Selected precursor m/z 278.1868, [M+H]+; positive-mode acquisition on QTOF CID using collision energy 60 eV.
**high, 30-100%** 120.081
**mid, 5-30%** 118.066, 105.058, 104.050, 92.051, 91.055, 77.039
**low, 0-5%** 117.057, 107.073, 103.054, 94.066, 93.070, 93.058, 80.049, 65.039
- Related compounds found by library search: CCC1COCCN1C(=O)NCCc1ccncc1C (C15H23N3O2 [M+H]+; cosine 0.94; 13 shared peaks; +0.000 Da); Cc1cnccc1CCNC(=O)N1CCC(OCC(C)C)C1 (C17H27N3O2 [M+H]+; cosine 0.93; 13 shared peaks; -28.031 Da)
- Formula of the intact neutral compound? C15H23N3O2
- Elemental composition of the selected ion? C15H24N3O2+
- Peak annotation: 120.081 C8H10N+; 118.066 C8H8N+; 92.051 C6H6N+; 91.055 C7H7+; 77.039 C6H5+
- Output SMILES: n1ccc(CCNC(=O)N2CCOC(CC)C2)c(C)c1
